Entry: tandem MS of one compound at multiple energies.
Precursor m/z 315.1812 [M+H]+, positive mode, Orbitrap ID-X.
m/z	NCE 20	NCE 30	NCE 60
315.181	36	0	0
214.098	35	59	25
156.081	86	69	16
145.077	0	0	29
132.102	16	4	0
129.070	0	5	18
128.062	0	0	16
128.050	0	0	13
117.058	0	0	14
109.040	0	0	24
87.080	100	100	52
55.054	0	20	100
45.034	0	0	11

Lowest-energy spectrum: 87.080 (C5H11O+) on top. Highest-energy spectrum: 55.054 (C4H7+) on top.
Question: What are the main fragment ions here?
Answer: 132.102 C6H14NO2+, 87.080 C5H11O+, 55.054 C4H7+, 45.034 C2H5O+
Question: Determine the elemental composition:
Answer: C17H22N4O2
Question: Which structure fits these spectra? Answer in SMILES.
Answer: n1nc2c(n1-c1ccccc1)CCN(C(=O)C(C)(C)COC)C2
